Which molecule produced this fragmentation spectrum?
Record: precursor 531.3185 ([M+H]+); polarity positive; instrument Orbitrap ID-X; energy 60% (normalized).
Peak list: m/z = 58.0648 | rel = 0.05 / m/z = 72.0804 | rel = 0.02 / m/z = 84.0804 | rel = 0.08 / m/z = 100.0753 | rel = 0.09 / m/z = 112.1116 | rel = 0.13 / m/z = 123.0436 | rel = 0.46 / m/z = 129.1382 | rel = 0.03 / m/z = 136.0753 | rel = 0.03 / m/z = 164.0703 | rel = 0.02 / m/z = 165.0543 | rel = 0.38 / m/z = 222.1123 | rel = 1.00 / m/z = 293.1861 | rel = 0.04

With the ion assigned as [M+H]+, the free molecule has mass 531.3185 - 1.0073 = 530.3112.
For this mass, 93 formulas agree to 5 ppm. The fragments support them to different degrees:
C21H42N10O4S +0.2 ppm, 100%
C25H43FN4O7 -0.7 ppm, 100%
C28H42N4O6 +1.5 ppm, 100%
C26H47N2O7P -1.6 ppm, 100%
Parsimony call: C28H42N4O6 (+1.5 ppm, RDBE 10) beats C21H42N10O4S, which covers the fragments equally but needs more heteroatom kinds.
Sub-formulas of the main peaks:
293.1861 C16H25N2O3+, loss of C12H18N2O3
222.1123 C12H16NO3+, loss of C16H27N3O3
165.0543 C9H9O3+, loss of C19H34N4O3
129.1382 C7H17N2+, loss of C21H26N2O6
123.0436 C7H7O2+, loss of C21H36N4O4
112.1116 C7H14N+, loss of C21H29N3O6
100.0753 C5H10NO+, loss of C23H33N3O5
84.0804 C5H10N+, loss of C23H33N3O6
58.0648 C3H8N+, loss of C25H35N3O6
Proposed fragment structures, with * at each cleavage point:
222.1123 *CCCNC(=O)CCc1ccc(O)c(O)c1
112.1116 *CCCCNCCC*
58.0648 *CCCN
The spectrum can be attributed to Kukoamine B, C28H42N4O6, NCCCN(CCCCNCCCNC(=O)CCc1ccc(O)c(O)c1)C(=O)CCc1ccc(O)c(O)c1.
NP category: Alkaloids; Ornithine alkaloids
Which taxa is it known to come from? Solanum tuberosum, Lycium chinense
